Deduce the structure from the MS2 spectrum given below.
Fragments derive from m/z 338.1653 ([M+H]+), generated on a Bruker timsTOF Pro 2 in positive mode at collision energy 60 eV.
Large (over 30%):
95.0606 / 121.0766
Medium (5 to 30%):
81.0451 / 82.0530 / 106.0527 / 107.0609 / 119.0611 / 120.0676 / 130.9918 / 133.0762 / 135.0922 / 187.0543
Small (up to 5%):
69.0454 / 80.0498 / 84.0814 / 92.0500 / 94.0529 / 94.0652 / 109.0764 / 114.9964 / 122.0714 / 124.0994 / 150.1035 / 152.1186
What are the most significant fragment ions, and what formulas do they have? 121.0766 C7H9N2+; 95.0606 C5H7N2+; 82.0530 C4H6N2+. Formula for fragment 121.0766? C7H9N2+. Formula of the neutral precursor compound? C15H23N5O2S. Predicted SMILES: CC(C)Cn1cnc(S(=O)(=O)NCC2CCc3nccn3C2)c1. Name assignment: N-({5H,6H,7H,8H-imidazo[1,2-a]pyridin-6-yl}methyl)-1-(2-methylpropyl)-1H-imidazole-4-sulfonamide.
